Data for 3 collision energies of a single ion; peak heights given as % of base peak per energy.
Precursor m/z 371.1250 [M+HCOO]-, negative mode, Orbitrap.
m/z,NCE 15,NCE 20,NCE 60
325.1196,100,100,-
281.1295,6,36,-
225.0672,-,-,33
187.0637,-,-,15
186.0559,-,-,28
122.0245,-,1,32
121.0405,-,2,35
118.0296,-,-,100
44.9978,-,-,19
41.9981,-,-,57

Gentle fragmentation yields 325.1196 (C18H17N2O4-) as the main ion, while stronger fragmentation makes 118.0296 (C7H4NO-) the main ion.
Peak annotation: 325.1196 C18H17N2O4-; 281.1295 C17H17N2O2-; 225.0672 C13H9N2O2-; 187.0637 C11H9NO2-; 186.0559 C11H8NO2-; 122.0245 C6H4NO2-; 121.0405 C6H5N2O-; 118.0296 C7H4NO-
What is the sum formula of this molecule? C18H18N2O4
Proposed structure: COc1ccc(C(NC(=O)c2cc(C(=O)O)ccn2)C2CC2)cc1
